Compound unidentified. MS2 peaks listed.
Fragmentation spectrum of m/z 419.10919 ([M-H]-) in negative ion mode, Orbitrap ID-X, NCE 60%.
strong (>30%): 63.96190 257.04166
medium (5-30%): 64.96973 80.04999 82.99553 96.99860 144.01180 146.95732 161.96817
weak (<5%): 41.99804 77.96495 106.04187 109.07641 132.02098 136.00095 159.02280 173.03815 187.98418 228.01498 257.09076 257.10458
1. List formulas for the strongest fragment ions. 257.04166 C10H13N2O2S2-, 161.96817 C4H4NO2S2-, 146.95732 C4H3O2S2-, 96.99860 C4H3NS-, 82.99553 C4H3S-, 80.04999 C5H6N-, 64.96973 HO2S-, 63.96190 O2S-
2. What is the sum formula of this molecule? C20H24N2O4S2
3. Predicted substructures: amide, sulfonamide, benzene ring, piperidine, pyrrolidine, thiophene
4. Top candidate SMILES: CCOc1ccc(CC(=O)N2CC3CC2CC3NS(=O)(=O)c2cccs2)cc1
